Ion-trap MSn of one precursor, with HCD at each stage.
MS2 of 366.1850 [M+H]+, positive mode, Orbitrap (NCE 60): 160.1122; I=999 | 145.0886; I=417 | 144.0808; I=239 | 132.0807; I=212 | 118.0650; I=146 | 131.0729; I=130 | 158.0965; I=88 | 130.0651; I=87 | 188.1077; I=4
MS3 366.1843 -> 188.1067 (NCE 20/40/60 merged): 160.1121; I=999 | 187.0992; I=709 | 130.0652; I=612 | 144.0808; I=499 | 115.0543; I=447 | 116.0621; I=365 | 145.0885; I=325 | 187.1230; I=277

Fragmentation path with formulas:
C18H28N3O3S+ -(C6H14N2O2S)-> C12H14NO+
{"formula": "C18H27N3O3S", "smiles": "CN(C)c1ccc(C2(C(=O)NCCN3CCS(=O)(=O)CC3)CC2)cc1"}
